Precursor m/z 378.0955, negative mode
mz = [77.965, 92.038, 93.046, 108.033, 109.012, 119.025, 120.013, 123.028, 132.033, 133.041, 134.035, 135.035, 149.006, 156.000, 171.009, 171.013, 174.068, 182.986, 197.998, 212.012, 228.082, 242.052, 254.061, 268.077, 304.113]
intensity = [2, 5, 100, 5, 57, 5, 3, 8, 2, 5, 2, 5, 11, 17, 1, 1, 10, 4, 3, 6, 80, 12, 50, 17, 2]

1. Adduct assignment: [M-H]-
2. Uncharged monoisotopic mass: 379.1024
3. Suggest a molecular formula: C17H21N3O3S2
4. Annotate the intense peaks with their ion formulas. 254.061 C10H12N3O3S-; 109.012 C6H5S-; 93.046 C5H5N2-
5. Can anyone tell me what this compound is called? N-[5-(tert-butylsulfamoyl)pyridin-2-yl]-2-(phenylsulfanyl)acetamide
6. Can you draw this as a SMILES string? CC(C)(C)NS(=O)(=O)c1ccc(NC(=O)CSc2ccccc2)nc1
7. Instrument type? Bruker timsTOF Pro 2
8. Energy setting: 40 eV
9. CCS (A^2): 195.3
